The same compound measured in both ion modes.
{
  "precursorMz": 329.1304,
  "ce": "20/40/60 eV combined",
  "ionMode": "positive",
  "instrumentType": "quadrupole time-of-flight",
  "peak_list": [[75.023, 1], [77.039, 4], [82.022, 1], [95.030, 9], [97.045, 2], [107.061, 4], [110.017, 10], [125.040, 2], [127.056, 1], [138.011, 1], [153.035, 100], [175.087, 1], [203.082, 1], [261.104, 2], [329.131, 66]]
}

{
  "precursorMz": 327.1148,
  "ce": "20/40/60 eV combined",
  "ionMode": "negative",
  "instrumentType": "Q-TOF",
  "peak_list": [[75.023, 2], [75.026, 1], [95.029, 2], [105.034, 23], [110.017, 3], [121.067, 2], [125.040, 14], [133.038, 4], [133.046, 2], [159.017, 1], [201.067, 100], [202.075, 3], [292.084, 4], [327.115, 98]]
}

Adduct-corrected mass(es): 328.1231 from 329.1304 as [M+H]+; 328.1221 from 327.1148 as [M-H]-.
FORMULA	C18H17FN2O3
FRAGMENTS	from the [M+H]+ precursor, 153.035 C8H6FO2+; 110.017 C6H3FO+; 107.061 C6H7N2+; 95.030 C6H4F+; 77.039 C6H5+
SMILES	COc1ccc(C(=O)Nc2ccc(NC(=O)C3CC3)cc2)c(F)c1
NAME	N-(4-cyclopropaneamidophenyl)-2-fluoro-4-methoxybenzamide
